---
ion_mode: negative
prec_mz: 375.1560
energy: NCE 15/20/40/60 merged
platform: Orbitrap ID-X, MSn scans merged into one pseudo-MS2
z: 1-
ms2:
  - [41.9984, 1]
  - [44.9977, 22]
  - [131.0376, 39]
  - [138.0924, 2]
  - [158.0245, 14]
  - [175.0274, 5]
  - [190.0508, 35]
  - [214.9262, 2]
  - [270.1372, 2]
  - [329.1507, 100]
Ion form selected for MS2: [M+HCOO]-. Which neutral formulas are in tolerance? C18H22N2O4 (-0.5 ppm), C14H26F3O3P (+1.9 ppm), C13H22F4N2O3 (+3.5 ppm), C19H23FN2S (+3.6 ppm), C18H25ClF2O (+4.8 ppm); 24 CHNOPSFCl formulas within 5 ppm. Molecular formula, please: C18H22N2O4. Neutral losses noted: CH2O2 (formic acid from the adduct) to 329.1507. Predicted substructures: ester; amide; methoxy; secondary amine; benzene ring; piperidine; furan. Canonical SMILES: COC(=O)c1cc2cc(NC(=O)CCC3CCNCC3)ccc2o1.
